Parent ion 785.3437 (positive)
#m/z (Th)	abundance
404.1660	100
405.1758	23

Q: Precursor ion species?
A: [2M+Na]+
Q: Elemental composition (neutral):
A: C18H22F3N5O
Q: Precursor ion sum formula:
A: C36H44F6N10NaO2+
Q: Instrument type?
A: Bruker timsTOF Pro 2
Q: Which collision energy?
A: 20/40/60 eV combined
Q: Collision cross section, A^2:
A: 280.9
